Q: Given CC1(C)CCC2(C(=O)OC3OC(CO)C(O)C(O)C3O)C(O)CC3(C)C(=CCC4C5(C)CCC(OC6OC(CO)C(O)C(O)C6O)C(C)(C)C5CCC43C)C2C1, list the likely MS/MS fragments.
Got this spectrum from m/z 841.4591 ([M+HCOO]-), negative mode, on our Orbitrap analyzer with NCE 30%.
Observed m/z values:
m/z       abundance
101.0236  0.204
161.0446  0.211
633.3994  1.000
